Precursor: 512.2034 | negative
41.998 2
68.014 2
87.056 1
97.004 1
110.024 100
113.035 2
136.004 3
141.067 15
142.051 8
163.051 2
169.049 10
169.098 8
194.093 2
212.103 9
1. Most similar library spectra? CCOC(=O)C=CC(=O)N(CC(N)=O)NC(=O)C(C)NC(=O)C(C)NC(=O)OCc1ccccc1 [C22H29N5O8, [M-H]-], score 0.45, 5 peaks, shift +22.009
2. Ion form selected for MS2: [M+HCOO]-
3. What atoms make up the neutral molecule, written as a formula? C22H30FN3O7
4. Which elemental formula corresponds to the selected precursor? C23H31FN3O9-
5. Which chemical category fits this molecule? Peptidomimetics / Hybrid peptides
6. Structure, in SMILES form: O=C(NC(C)C(=O)NC(CC(=O)OC)C(=O)CF)C(NC(=O)OCc1ccccc1)C(C)C
7. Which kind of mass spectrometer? Orbitrap ID-X
8. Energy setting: 60% (normalized)
